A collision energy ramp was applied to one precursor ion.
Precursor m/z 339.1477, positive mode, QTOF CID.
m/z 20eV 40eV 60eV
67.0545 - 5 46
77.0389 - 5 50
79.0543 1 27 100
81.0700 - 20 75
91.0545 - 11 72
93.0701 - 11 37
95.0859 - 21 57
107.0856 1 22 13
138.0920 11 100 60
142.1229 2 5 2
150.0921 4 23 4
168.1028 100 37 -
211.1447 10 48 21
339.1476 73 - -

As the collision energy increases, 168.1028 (C9H14NO2+) gives way to 79.0543 (C6H7+) as the dominant ion.
{"adduct": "[M+H]+", "fragments": "211.1447 C11H19N2O2+, 168.1028 C9H14NO2+, 150.0921 C9H12NO+, 138.0920 C8H12NO+, 107.0856 C8H11+, 95.0859 C7H11+, 93.0701 C7H9+, 91.0545 C7H7+", "formula": "C17H23ClN2O3", "smiles": "O=C(NCCOc1ccc(Cl)cc1)N1CCC2(CCOCC2)C1"}
